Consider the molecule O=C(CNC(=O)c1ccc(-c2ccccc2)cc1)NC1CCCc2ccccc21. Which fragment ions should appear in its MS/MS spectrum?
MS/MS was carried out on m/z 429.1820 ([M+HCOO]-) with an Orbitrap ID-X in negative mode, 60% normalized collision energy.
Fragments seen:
41.998: 43
44.998: 100
71.025: 9
91.055: 8
98.012: 8
99.020: 30
192.081: 22
197.060: 5
208.076: 9
210.092: 19
236.071: 15
253.097: 23
